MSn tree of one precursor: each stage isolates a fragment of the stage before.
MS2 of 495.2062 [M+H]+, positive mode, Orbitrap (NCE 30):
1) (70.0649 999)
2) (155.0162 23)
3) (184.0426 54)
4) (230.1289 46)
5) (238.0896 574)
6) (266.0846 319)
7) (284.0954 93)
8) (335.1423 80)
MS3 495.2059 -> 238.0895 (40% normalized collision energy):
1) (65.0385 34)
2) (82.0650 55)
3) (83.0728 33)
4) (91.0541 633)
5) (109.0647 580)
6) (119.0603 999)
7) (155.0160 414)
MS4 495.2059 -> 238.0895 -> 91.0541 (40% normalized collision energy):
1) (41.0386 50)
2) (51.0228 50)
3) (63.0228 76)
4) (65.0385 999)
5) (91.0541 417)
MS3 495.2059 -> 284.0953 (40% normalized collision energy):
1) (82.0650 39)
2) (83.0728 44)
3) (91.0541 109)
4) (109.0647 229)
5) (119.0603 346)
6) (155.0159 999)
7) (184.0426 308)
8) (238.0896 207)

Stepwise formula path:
C26H31N4O4S+ -(C14H15N3O2)-> C12H16NO2S+ -(C5H9NO2S)-> C7H7+
1. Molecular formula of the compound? C26H30N4O4S
2. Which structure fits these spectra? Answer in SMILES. C1CCN(C(=O)C2CCCN(S(=O)(=O)c3ccc(C)cc3)C2)C1c1nc(-c2ccccc2C)no1
3. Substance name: 1-(4-METHYLBENZENESULFONYL)-3-{2-[3-(2-METHYLPHENYL)-1,2,4-OXADIAZOL-5-YL]PYRROLIDINE-1-CARBONYL}PIPERIDINE
